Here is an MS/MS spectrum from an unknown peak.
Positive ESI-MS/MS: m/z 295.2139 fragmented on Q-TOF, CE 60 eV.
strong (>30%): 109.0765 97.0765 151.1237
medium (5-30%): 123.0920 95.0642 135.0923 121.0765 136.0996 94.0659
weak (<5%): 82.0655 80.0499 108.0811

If [M+H]+ is correct, the neutral compound is 295.2139 - 1.0073 = 294.2066 Da.
Got 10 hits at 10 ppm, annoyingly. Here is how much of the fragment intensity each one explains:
C8H26N10S +1.2 ppm, 26%
C15H26N4O2 +3.6 ppm, 93%
C8H23FN10O +8.8 ppm, 38%
Taking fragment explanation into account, C15H26N4O2 ranks highest (+3.6 ppm; RDBE 5).
Identify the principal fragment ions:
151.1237 C9H15N2+, loss of C6H12N2O2
136.0996 C8H12N2+, loss of C7H15N2O2
135.0923 C8H11N2+, loss of C7H16N2O2
123.0920 C7H11N2+, loss of C8H16N2O2
121.0765 C7H9N2+, loss of C8H18N2O2
109.0765 C6H9N2+, loss of C9H18N2O2
97.0765 C5H9N2+, loss of C10H18N2O2
94.0659 C6H8N+, loss of C9H19N3O2
82.0655 C5H8N+, loss of C10H19N3O2
Bond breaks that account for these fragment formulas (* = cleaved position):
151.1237 *Cc1cn(C)nc1C(C)(C)C
136.0996 *c1cn(C)nc1C(C)(C)C
135.0923 *c1cn(C)nc1C(C)(C)C
97.0765 *Cc1cn(C)nc1*
The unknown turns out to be 3-(2-{[(3-tert-butyl-1-methyl-1H-pyrazol-4-yl)methyl](methyl)amino}ethyl)-1,3-oxazolidin-2-one; its formula is C15H26N4O2 and its SMILES is CN(CCN1CCOC1=O)Cc1cn(C)nc1C(C)(C)C.
